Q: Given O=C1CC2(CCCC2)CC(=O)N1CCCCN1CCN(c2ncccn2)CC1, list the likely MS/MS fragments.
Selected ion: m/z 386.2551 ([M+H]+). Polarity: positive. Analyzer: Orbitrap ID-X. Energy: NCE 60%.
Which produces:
122.0712, 100 | 148.0869, 18 | 152.1070, 16
150.1026, 10 | 109.1011, 9 | 168.1020, 8
98.0964, 7 | 109.0648, 7
